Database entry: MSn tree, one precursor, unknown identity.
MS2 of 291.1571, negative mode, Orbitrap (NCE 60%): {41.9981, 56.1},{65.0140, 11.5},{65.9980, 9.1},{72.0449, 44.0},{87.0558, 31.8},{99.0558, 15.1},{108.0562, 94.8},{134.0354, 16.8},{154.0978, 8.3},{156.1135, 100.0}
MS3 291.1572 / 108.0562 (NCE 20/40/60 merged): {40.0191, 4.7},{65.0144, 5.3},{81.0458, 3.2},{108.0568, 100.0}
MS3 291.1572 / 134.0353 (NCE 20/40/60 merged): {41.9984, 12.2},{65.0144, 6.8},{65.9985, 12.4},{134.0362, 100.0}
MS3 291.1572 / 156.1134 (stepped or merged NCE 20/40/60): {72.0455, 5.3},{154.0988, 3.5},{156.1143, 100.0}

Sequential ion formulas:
C13H19N6O2-, minus C8H13N3O2 gives C5H6N3-
C13H19N6O2-, minus C7H15N3O gives C6H4N3O-
C13H19N6O2-, minus C6H5N3O gives C7H14N3O-
Adduct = [M-H]-
Formula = C13H20N6O2
Smiles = CNC(=O)CN1CCN(C(=O)Nc2ccnnc2C)CC1
